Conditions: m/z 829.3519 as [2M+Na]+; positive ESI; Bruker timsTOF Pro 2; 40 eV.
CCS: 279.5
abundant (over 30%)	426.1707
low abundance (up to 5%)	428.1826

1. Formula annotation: C23H22FN5O
